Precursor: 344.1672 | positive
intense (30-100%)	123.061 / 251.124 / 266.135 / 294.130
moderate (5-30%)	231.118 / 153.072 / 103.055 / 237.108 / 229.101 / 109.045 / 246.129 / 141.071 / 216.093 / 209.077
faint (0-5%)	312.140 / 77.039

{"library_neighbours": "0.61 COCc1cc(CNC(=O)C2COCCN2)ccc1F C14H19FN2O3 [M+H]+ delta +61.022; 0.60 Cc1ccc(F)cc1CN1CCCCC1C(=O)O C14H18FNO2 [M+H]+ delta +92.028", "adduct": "[M+H]+", "neutral_mass": "343.1584", "formula": "C20H22FNO3", "precursor_ion": "C20H23FNO3+", "fragments": "294.130 C19H17FNO+; 266.135 C18H17FN+; 123.061 C8H8F+", "diagnostic_ions": "109.045 = fluorobenzyl", "smiles": "COCc1cc(CNC(=O)C2(O)CCc3ccccc3C2)ccc1F", "instrument": "Bruker timsTOF Pro 2", "collision_energy": "20/40/60 eV combined"}
